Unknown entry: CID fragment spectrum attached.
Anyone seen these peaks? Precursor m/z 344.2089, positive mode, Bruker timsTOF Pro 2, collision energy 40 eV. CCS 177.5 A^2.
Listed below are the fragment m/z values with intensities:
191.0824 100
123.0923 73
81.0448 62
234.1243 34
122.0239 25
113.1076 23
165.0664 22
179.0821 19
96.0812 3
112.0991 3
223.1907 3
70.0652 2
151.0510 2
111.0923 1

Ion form [M+H]+; neutral M computed as 344.2089 - 1.0073 = 343.2016.
The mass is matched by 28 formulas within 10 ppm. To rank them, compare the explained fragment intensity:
C18H25N5O2 +2.3 ppm, 100%
C13H26ClN9 +4.8 ppm, 100%
C15H26FN5O3 -1.0 ppm, 64%
C15H29N5O2S -7.5 ppm, 64%
The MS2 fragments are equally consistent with C18H25N5O2 and with C13H26ClN9; C18H25N5O2 is the formula (+2.3 ppm, RDBE 9).
Observed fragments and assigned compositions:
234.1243 C12H16N3O2+, loss of C6H10N2
191.0824 C10H11N2O2+, loss of C8H15N3
179.0821 C9H11N2O2+, loss of C9H15N3
165.0664 C8H9N2O2+, loss of C10H17N3
123.0923 C7H11N2+, loss of C11H15N3O2
122.0239 C6H4NO2+, loss of C12H22N4
113.1076 C6H13N2+, loss of C12H13N3O2
96.0812 C6H10N+, loss of C12H16N4O2
81.0448 C4H5N2+, loss of C14H21N3O2
Structural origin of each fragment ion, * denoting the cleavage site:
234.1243 *CN1CCCN(C(=O)c2cccnc2O)CC1
123.0923 *Cc1nccn1C(C)C
122.0239 *C(=O)c1cccnc1O
113.1076 *CN1CCCN(*)CC1
The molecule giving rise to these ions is CC(C)n1ccnc1CN1CCCN(C(=O)c2cccnc2O)CC1 (C18H25N5O2).
